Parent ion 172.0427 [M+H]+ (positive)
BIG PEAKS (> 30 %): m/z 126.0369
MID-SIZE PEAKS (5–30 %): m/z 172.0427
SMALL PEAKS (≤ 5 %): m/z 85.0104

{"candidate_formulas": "C7H9NO2S (+0.1 ppm), C5H3F2N5 (-1.3 ppm)", "formula": "C7H9NO2S", "fragments": "126.0369 C6H8NS+", "smiles": "Cc1nc(CC(=O)O)c(C)s1", "instrument": "Orbitrap ID-X", "collision_energy": "20% (normalized)"}
